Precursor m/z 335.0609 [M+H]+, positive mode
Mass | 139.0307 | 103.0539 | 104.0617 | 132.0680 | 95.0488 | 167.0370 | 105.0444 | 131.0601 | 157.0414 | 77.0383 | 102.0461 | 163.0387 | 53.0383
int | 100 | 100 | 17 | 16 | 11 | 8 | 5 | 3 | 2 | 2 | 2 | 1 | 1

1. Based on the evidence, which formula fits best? C16H15ClN2O2S
2. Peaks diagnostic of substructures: 77.0383 = phenyl
3. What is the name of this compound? 1-(4-chloro-2,5-dimethylbenzenesulfonyl)-2-methyl-1H-1,3-benzodiazole
4. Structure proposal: Cc1cc(S(=O)(=O)n2c(C)nc3ccccc32)c(C)cc1Cl
5. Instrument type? Orbitrap ID-X
6. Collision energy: NCE 60
